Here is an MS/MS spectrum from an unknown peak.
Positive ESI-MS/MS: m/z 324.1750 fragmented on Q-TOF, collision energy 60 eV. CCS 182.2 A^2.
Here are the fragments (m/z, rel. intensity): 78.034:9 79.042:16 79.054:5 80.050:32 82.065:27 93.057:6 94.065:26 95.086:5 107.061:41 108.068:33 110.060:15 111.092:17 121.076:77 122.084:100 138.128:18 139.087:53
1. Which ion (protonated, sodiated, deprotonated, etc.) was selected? [M+H]+
2. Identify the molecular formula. C16H25N3O2S
3. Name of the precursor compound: 5-{7-azaspiro[4.5]decane-7-sulfonyl}-N,N-dimethylpyridin-2-amine
4. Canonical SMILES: C1N(S(=O)(=O)c2ccc(N(C)C)nc2)CCCC12CCCC2
